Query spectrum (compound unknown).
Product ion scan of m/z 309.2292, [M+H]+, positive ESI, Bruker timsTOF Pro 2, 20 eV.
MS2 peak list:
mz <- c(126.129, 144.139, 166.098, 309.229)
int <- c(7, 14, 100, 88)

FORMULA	C16H28N4O2
SMILES	CCCc1cc(NC(=O)N2CC(C)(C)OC(C)(C)C2)n(C)n1
